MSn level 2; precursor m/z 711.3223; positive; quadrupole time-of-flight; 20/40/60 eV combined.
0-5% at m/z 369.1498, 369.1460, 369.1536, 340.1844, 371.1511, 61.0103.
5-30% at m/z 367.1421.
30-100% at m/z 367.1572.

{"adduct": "[2M+Na]+", "neutral_mass": "344.1671", "formula": "C18H24N4OS", "groups": "thioether, benzene ring", "smiles": "CC1CN(c2nnc(-c3ccccc3)n2CC2CCCO2)CCS1"}
